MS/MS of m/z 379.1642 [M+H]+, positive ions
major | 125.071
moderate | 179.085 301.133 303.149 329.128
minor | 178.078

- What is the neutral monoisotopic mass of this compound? 378.1580
- Formula: C22H22N2O4
- If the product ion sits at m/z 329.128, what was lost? CH6O2
- What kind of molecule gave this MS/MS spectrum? Benzene and substituted derivatives / Diphenylmethanes
- Substance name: Ambrisentan
- Proposed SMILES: COC(c1ccccc1)(c1ccccc1)C(Oc1nc(C)cc(C)n1)C(=O)O
- MS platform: Orbitrap ID-X
- CE: NCE 30%
